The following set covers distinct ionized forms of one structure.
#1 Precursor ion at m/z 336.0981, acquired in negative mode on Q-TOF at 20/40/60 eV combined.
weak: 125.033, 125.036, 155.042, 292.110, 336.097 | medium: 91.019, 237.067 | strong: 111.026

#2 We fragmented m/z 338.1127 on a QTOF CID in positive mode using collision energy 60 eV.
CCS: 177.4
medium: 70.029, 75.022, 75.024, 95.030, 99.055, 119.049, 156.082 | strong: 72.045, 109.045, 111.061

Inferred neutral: 337.1054 from 336.0981 as [M-H]-; 337.1054 from 338.1127 as [M+H]+
formula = C13H15F4N3O3
fragments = from the [M-H]- precursor, 237.067 C11H10FN2O3-; 91.019 C6H3O-
smiles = O=C(CNC(=O)NCCOc1ccc(F)cc1)NCC(F)(F)F
